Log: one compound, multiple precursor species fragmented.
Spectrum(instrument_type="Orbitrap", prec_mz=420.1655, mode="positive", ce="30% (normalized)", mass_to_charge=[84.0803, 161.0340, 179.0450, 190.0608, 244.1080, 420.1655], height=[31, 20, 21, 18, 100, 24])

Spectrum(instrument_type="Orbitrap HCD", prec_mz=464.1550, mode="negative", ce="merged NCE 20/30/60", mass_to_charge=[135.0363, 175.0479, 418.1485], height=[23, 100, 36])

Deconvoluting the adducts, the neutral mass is 419.1582 from 420.1655 as [M+H]+, 419.1568 from 464.1550 as [M+HCOO]-.
Question: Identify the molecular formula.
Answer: C20H20F3N5O2
Question: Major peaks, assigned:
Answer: from the [M+H]+ precursor, 244.1080 C13H14N3O2+; 190.0608 C9H8N3O2+; 161.0340 C8H5N2O2+; 84.0803 C5H10N+
Question: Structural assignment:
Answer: c1coc(-c2cc(C(=O)N3CCCC(N(C)c4ncccc4C(F)(F)F)C3)n[nH]2)c1
